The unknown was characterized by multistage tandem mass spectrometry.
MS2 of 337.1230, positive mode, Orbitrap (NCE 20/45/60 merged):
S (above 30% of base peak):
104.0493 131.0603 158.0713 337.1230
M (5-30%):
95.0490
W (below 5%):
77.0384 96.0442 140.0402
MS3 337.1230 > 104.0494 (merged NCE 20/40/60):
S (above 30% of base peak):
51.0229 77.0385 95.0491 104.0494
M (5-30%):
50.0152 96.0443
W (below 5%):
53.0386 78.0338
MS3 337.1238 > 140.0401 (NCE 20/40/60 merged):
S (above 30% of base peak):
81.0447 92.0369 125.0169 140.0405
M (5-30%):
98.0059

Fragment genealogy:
C17H17N6S+ -(C10H11N5S)-> C7H6N+
Adduct	[M+H]+
Formula	C17H16N6S
Smiles	c1c(CC)sc2ncnc(NCc3ccc(-n4cncn4)cc3)c12
